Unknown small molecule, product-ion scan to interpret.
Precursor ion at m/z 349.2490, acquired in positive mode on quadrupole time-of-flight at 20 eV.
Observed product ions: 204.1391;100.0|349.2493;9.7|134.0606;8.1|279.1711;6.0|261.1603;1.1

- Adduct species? [M+H]+
- Exact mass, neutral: 348.2413
- The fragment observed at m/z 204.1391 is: C13H18NO+
- Deduce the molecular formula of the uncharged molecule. C20H32N2O3
- Total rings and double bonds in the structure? 6
- Identify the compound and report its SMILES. Cc1c(NC(C)C(C)C)cccc1C(=O)NCC(O)C1CCOCC1
